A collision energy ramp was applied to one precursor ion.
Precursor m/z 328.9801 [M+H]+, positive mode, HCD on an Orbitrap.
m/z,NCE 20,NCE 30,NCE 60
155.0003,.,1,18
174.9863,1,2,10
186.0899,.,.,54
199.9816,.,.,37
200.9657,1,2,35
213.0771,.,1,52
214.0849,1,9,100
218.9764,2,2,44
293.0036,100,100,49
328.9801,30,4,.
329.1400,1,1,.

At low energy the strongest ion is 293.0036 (C11H10BrN4O+), but at high energy 214.0849 (C11H10N4O+) outgrows it.
1. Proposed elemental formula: C11H10BrClN4O
2. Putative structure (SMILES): Cc1c(Br)c(C(=O)Nc2cccnc2Cl)nn1C
3. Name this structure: 4-bromo-N-(2-chloro-3-pyridinyl)-1,5-dimethyl-1H-pyrazole-3-carboxamide
